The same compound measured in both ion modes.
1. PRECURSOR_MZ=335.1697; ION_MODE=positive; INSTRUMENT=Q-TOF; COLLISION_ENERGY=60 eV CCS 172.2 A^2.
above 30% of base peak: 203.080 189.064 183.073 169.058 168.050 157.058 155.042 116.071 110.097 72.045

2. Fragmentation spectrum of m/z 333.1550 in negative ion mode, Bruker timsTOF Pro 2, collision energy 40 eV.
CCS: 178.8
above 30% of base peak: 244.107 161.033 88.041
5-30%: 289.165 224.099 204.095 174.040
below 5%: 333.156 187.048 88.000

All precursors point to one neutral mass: 334.1624 from 335.1697 as [M+H]+, 334.1623 from 333.1550 as [M-H]-.
{"formula": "C14H21F3N4O2", "fragments": "from the [M+H]+ precursor, 203.080 C9H10F3N2+, 189.064 C8H8F3N2+, 183.073 C9H9F2N2+, 110.097 C7H12N+, 72.045 C3H6NO+", "name": "2-{4-[4-(trifluoromethyl)-1H-imidazol-2-yl]piperidin-1-yl}ethyl N,N-dimethylcarbamate", "smiles": "CN(C)C(=O)OCCN1CCC(c2nc(C(F)(F)F)c[nH]2)CC1"}
